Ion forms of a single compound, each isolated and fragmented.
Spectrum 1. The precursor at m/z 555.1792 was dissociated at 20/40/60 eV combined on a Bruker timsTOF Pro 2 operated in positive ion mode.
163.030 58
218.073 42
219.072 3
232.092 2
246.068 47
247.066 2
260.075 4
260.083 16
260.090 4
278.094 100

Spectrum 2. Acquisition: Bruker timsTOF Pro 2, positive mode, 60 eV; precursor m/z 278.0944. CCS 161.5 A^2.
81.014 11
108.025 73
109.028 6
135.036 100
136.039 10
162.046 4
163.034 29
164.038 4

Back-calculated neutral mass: 277.0860 from 555.1792 as [2M+H]+; 277.0871 from 278.0944 as [M+H]+.
{"formula": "C13H12FN3O3", "fragments": "from the [2M+H]+ precursor, 278.094 C13H13FN3O3+; 260.083 C13H11FN3O2+; 218.073 C11H9FN3O+; 163.030 C8H4FN2O+", "smiles": "COC(=O)C1(NC(=O)c2cc(F)cc3[nH]cnc23)CC1"}
